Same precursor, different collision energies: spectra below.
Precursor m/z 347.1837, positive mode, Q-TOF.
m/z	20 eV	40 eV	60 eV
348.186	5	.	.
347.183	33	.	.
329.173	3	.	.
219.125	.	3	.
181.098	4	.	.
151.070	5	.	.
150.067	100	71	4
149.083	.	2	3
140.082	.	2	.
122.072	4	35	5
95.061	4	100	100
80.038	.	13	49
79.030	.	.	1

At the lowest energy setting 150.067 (C7H8N3O+) is the base peak; at the highest, 95.061 (C5H7N2+) is.
- What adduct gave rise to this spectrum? [M+H]+
- Molecular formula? C16H22N6O3
- Can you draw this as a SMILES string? n1(CC)cc(OC2COCC2NC(=O)c2cnc(N(C)C)cn2)cn1
